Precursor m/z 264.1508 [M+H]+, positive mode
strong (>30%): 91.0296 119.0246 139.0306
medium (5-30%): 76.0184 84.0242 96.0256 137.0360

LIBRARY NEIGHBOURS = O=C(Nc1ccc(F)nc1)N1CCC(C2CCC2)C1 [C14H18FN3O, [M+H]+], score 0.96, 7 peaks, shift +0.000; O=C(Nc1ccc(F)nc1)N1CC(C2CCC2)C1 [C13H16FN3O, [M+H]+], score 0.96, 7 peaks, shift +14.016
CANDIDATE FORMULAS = C14H18FN3O (+0.5 ppm), C11H19F2N3O2 (-3.8 ppm), C17H17N3 (+4.8 ppm), C12H23FNO2P (-5.8 ppm), C14H21N3S (-8.0 ppm); 10 CHNOPSFCl formulas within 10 ppm
FORMULA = C14H18FN3O
FRAGMENTS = 139.0306 C6H4FN2O+; 119.0246 C6H3N2O+; 96.0256 C5H3FN+; 91.0296 C5H3N2+; 76.0184 C5H2N+
GROUPS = urea, pyridine, aryl fluoride
SMILES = O=C(Nc1ccc(F)nc1)N1CC2(CCCCC2)C1
INSTRUMENT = Bruker timsTOF Pro 2
COLLISION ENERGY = 60 eV
CCS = 167.1
